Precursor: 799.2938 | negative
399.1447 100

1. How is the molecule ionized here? [2M-H]-
2. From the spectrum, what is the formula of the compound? C21H19F3N4O
3. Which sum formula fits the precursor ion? C42H37F6N8O2-
4. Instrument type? Bruker timsTOF Pro 2
5. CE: 20 eV
6. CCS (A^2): 278.4
